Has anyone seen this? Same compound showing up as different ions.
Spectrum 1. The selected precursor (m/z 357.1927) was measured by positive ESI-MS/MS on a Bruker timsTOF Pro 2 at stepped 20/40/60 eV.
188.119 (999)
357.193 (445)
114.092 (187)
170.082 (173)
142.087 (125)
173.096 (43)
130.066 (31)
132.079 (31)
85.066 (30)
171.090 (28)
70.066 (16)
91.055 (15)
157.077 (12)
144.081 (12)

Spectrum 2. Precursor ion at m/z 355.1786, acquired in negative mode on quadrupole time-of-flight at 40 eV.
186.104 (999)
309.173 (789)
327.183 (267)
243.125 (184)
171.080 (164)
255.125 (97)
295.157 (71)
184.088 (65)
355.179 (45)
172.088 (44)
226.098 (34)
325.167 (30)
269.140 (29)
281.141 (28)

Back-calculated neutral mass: 356.1854 from 357.1927 as [M+H]+, 356.1859 from 355.1786 as [M-H]-.
Q: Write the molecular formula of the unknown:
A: C19H24N4O3
Q: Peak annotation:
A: from the [M-H]- precursor, 327.183 C18H23N4O2-, 309.173 C18H21N4O-, 255.125 C14H15N4O-, 243.125 C13H15N4O-, 186.104 C11H12N3-
Q: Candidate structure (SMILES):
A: Cc1ccccc1-c1cc(NC(=O)CN2CCCCC(O)C2=O)n(C)n1
